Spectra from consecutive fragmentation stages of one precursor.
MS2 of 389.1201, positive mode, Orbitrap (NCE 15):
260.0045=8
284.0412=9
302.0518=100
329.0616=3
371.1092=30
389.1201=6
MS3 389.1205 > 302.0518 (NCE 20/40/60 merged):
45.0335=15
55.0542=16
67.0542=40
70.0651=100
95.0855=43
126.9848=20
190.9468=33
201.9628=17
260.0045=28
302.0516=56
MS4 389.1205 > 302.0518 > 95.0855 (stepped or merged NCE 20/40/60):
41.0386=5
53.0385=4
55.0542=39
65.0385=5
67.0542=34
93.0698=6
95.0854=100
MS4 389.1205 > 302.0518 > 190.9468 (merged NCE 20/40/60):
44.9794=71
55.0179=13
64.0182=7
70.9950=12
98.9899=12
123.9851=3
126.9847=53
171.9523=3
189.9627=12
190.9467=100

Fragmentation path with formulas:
C16H25N2O5S2+ -(C4H9NO)-> C12H16NO4S2+ -(C5H5NO4S2)-> C7H11+
{"adduct": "[M+H]+", "formula": "C16H24N2O5S2", "smiles": "CC(O)CC1CCCN1C(=O)c1sccc1S(=O)(=O)N1CCOCC1"}
